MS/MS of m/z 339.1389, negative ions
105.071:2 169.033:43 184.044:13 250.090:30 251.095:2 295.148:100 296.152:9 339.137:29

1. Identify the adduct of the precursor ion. [M-H]-
2. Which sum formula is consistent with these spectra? C16H24N2O4S
3. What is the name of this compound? 5-(dimethylamino)-1-(3,4-dimethylbenzenesulfonyl)piperidine-3-carboxylic acid
4. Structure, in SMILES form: Cc1ccc(S(=O)(=O)N2CC(C(=O)O)CC(N(C)C)C2)cc1C
5. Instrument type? Bruker timsTOF Pro 2
6. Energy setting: 20/40/60 eV combined
7. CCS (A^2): 183.5
